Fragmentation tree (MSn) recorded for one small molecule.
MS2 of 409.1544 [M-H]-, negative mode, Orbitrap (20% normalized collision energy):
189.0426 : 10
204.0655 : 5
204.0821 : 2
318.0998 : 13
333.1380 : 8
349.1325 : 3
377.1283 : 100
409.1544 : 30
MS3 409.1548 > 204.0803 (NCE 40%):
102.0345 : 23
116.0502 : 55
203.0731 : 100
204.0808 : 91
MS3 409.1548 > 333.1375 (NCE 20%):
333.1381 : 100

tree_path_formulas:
C26H21N2O3- -(C11H11NO3)-> C15H10N-
Q: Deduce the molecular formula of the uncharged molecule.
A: C26H22N2O3
Q: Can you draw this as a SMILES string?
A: COC(=O)C(Cc1ccccc1)NC(=O)c1cc(-c2ccccc2)nc2ccccc12
